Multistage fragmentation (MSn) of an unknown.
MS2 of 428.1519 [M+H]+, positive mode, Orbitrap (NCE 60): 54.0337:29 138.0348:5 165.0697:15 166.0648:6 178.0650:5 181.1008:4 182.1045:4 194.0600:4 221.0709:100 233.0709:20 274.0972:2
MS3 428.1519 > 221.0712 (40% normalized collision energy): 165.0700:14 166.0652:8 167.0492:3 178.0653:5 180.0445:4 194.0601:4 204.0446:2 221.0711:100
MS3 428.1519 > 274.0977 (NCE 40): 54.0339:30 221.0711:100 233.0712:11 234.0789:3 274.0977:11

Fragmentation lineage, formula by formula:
C24H19FN5O2+ -(C10H10FN3O)-> C14H9N2O+
C24H19FN5O2+ -(C7H7FN2O)-> C17H12N3O+
{"formula": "C24H18FN5O2", "smiles": "N#CCCn1cc(C(=O)Nc2ccc(F)c(C(N)=O)c2)c(-c2cccc3ccccc23)n1"}
